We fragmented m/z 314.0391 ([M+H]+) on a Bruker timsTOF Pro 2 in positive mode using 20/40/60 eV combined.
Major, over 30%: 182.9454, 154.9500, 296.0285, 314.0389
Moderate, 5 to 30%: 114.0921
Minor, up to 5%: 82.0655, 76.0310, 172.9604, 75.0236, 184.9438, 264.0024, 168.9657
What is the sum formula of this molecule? C13H16BrNO3. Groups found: amide; alcohol; methoxy; benzene ring; pyrrolidine; aryl bromide. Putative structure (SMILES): COC1CC(CO)N(C(=O)c2cccc(Br)c2)C1.
